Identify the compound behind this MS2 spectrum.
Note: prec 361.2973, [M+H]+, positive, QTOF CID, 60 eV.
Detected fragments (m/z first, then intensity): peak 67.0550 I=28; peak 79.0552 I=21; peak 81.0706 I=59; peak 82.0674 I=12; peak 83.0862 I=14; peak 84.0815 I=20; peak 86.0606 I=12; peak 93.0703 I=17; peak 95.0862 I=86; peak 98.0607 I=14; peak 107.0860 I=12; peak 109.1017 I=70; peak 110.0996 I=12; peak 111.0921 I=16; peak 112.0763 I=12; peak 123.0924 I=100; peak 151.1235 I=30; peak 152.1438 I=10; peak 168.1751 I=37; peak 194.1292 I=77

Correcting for [M+H]+, the parent compound comes out at 361.2973 - 1.0073 = 360.2900 Da.
Considering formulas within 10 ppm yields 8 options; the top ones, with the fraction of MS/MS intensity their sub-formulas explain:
C18H37FN4O2 -0.1 ppm, 60%
C21H36N4O +3.1 ppm, 96%
C14H33FN10 +7.4 ppm, 91%
m/z 98.0607 is explained by C21H36N4O as C5H8NO+; no subformula of C14H33FN10 matches it.
We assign C21H36N4O, which fits the MS/MS peaks best (+3.1 ppm; RDBE = 6).
Product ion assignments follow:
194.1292 C10H16N3O+, loss of C11H21N
168.1751 C11H22N+, loss of C10H15N3O
151.1235 C9H15N2+, loss of C12H22N2O
123.0924 C7H11N2+, loss of C14H26N2O
109.1017 C8H13+, loss of C13H24N4O
95.0862 C7H11+, loss of C14H26N4O
81.0706 C6H9+, loss of C15H28N4O
Fragment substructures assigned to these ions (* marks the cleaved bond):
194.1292 *C(=O)NCCCc1c(C)nn(C)c1C
168.1751 *N1CCCC2(CCCCC2)CC1
151.1235 *CCCc1c(C)nn(C)c1C
123.0924 *Cc1c(C)nn(C)c1C
Formula C21H36N4O - structure O=C(NCCCc1c(C)nn(C)c1C)N1CCCC2(CCCCC2)CC1.
